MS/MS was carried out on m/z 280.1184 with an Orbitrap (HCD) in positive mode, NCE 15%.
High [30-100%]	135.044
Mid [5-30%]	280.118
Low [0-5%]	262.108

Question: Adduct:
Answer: [M+H]+
Question: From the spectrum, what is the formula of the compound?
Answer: C14H17NO5
Question: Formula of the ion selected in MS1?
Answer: C14H18NO5+
Question: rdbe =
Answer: 7
Question: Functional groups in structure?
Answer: carboxylic acid, amide, methoxy, benzene ring, morpholine
Question: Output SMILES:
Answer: COc1ccccc1C(=O)N1CCOCC1CC(=O)O
